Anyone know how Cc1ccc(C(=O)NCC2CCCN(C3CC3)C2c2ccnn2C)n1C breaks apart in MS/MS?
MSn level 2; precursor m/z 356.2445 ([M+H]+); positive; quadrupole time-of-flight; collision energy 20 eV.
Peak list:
96.082 (2)(C6H10N+) 122.061 (77)(C7H8NO+) 135.092 (3)(C8H11N2+) 136.113 (15)(C9H14N+) 149.108 (6)(C9H13N2+) 204.114 (4)(C11H14N3O+) 206.166 (100)(C12H20N3+) 218.166 (22)(C13H20N3+) 261.172 (29)(C14H21N4O+) 274.192 (4)(C16H24N3O+) 299.188 (22)(C17H23N4O+) 356.245 (45)(C20H30N5O+)
